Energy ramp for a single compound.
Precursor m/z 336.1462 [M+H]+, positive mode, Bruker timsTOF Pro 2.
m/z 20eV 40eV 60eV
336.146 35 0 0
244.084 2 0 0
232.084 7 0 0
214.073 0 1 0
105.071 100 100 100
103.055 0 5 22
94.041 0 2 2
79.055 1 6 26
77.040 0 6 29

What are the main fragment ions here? 105.071 C8H9+, 103.055 C8H7+, 79.055 C6H7+, 77.040 C6H5+
What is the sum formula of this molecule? C18H17N5O2
Output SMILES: n1(Cc2ccc(C)cc2)cccc(NC(=O)c2nccnc2N)c1=O
